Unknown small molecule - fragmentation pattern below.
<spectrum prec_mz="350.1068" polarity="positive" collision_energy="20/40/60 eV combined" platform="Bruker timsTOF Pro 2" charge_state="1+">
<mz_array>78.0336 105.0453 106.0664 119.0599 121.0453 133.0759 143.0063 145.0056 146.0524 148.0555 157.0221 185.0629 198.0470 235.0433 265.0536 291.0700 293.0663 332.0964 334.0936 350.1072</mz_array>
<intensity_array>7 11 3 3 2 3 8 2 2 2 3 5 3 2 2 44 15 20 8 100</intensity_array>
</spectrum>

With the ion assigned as [M+H]+, the free molecule has mass 350.1068 - 1.0073 = 349.0995.
Mass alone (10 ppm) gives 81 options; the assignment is C17H17ClFN3O2, error +0.5 ppm, RDBE 10.
Candidate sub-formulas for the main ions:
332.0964 C17H16ClFN3O+, loss of water (H2O)
291.0700 C15H13ClFN2O+, loss of C2H5NO
157.0221 C8H7ClF+, loss of C9H11N3O2
143.0063 C7H5ClF+, loss of C10H13N3O2
105.0453 C6H5N2+, loss of C11H13ClFNO2
78.0336 C5H4N+, loss of C12H14ClFN2O2
The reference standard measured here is 4-[2-(3-chloro-4-fluorophenyl)morpholin-4-yl]-N-methylpyridine-2-carboxamide, C17H17ClFN3O2, CNC(=O)c1cc(N2CCOC(c3ccc(F)c(Cl)c3)C2)ccn1.
